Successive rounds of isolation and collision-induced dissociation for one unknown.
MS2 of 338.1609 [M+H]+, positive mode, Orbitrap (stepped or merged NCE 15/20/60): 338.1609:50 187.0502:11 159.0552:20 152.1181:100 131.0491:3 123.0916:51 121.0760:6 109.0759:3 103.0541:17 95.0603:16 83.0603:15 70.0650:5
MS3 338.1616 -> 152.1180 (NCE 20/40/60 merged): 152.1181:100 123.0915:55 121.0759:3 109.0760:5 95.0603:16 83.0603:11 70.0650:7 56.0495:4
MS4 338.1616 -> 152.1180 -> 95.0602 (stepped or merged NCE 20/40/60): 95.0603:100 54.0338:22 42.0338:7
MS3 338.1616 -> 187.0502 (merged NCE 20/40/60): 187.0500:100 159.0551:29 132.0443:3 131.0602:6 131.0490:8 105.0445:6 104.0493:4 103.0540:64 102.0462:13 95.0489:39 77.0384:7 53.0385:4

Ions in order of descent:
C18H20N5O2+ -(C10H6N2O2)-> C8H14N3+ -(C3H7N)-> C5H7N2+
C18H20N5O2+ -(C8H13N3)-> C10H7N2O2+
Q: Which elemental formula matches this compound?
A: C18H19N5O2
Q: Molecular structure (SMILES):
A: C1CN(C(=O)Cc2n[nH]c(=O)c3ccccc23)CC1c1nccn1C
